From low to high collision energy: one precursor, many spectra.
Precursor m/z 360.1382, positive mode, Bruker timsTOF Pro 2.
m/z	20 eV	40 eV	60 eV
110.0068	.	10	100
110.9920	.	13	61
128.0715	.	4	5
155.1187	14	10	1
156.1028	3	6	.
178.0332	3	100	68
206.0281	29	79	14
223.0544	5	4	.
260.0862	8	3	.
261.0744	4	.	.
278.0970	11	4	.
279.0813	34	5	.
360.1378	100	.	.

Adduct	[M+H]+
Fragments	278.0970 C13H16N3O2S+, 206.0281 C10H8NO2S+, 178.0332 C9H8NOS+, 155.1187 C8H15N2O+
Formula	C18H21N3O3S
Smiles	Cc1oc(-c2ccsc2)nc1CC(=O)N1CC(NC(=O)C2CCC2)C1
